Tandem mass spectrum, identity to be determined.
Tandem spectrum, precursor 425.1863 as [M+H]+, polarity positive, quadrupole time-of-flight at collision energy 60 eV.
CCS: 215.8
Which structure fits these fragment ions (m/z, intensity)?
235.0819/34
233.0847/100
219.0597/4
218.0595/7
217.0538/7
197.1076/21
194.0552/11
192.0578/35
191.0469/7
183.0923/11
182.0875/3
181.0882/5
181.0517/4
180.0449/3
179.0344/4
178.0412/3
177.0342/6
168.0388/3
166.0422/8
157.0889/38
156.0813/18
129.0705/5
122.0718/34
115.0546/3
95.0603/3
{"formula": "C22H25ClN6O", "smiles": "Cc1ccc(-n2nc(C)c(CC(=O)N3CCN(c4ncccn4)CC3)c2C)cc1Cl"}
